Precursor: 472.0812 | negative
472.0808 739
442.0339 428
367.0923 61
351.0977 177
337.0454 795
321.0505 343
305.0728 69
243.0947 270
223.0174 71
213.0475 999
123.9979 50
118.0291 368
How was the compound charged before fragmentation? [M-H]-
State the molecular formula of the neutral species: C22H23N3O3S3
Main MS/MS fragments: 442.0339 C20H16N3O3S3-; 351.0977 C20H19N2S2-
Predicted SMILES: CC(=O)NS(=O)(=O)c1ccc(N=c2ssc3c2-c2cc(C)ccc2N(C)C3(C)C)cc1
Compound: N-[4-[(4,4,5,8-tetramethyldithiolo[3,4-c]quinolin-1-ylidene)amino]phenyl]sulfonylacetamide
Which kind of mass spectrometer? Orbitrap ID-X
Which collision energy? stepped or merged NCE 20/45/60
